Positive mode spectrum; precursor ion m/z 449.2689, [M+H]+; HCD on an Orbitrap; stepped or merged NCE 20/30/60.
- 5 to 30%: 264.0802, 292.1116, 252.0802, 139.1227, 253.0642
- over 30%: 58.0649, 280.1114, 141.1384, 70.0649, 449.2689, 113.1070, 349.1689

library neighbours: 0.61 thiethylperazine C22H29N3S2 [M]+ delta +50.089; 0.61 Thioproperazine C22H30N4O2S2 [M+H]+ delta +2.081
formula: C22H36N6O2S
fragments: 280.1114 C13H18N3O2S+, 141.1384 C8H17N2+, 113.1070 C6H13N2+, 70.0649 C4H8N+, 58.0649 C3H8N+
smiles: CCOC(=O)c1sc2nc(CN(C)C)nc(N(C)CCCN3CCN(C)CC3)c2c1C
